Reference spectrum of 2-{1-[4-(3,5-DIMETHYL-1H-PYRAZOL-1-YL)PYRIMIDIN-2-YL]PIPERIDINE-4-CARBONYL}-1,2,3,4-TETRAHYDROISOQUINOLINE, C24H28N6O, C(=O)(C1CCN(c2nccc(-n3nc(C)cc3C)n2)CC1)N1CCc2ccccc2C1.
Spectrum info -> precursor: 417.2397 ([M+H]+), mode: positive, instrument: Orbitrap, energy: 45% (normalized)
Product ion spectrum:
over 30% at m/z 202.1085 [C10H12N5+] 256.1553 [C14H18N5+] 284.1506 [C15H18N5O+].
5 to 30% at m/z 134.0963 [C9H12N+].
up to 5% at m/z 155.0488 [C11H7O+] 228.1238 [C12H14N5+] 254.1399 [C14H16N5+] 266.1408 [C15H16N5+] 417.2405 [C24H29N6O+].
